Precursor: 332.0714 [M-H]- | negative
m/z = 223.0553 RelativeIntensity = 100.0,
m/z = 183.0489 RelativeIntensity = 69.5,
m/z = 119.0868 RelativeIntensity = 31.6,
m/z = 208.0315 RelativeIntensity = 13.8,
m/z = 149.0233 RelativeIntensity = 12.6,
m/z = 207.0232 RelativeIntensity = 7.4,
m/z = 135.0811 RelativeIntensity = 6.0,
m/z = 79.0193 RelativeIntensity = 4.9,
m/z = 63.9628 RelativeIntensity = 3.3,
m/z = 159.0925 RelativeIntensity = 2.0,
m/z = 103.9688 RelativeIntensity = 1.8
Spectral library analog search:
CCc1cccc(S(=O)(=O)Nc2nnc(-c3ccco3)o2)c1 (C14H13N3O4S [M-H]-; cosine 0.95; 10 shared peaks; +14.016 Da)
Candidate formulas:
C9H14F3N3O7 (+0.9 ppm), C15H15N3O4S (+1.0 ppm), C9H16N7O3PS (+4.1 ppm), C16H16NO5P (+6.2 ppm); 75 CHNOPSFCl formulas within 10 ppm
Elemental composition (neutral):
C15H15N3O4S
Annotate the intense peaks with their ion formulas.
183.0489 C9H11O2S-; 119.0868 C9H11-; 63.9628 O2S-
Molecular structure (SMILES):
CC(C)c1ccc(S(=O)(=O)Nc2nnc(-c3ccco3)o2)cc1
MS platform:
Bruker timsTOF Pro 2
CE:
40 eV
CCS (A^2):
181.6
